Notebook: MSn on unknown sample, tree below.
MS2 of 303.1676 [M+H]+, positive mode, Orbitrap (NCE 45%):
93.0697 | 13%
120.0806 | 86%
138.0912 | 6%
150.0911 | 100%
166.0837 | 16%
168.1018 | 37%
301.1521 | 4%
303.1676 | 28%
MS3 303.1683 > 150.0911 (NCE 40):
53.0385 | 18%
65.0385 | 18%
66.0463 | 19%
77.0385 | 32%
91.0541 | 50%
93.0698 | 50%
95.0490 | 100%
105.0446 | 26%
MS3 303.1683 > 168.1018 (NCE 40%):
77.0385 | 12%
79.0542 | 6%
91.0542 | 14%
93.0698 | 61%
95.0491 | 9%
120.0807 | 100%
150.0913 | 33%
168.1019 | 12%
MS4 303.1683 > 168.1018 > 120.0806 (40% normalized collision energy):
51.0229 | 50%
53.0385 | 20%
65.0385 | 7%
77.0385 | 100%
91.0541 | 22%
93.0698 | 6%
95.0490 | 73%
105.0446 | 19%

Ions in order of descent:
C15H22F3N2O+ -(C6H10F3N)-> C9H12NO+
- Give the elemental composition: C15H21F3N2O
- Give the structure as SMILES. COc1c(C)cnc(CN2CCC(C(F)(F)F)CC2)c1C
- Name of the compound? 4-methoxy-3,5-dimethyl-2-{[4-(trifluoromethyl)piperidin-1-yl]methyl}pyridine
